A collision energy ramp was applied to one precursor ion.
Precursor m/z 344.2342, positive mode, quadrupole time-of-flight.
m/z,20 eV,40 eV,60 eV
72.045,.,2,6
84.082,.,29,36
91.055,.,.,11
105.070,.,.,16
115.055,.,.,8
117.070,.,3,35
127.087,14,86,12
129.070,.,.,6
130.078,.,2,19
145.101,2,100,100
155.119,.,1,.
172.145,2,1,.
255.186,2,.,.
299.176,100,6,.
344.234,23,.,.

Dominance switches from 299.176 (C18H23N2O2+) to 145.101 (C11H13+) across the collision energy range.
Question: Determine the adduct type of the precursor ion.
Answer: [M+H]+
Question: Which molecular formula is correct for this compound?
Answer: C20H29N3O2
Question: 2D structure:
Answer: CN(C)C(=O)NC1CCCN(C(=O)Cc2ccc3c(c2)CCCC3)C1
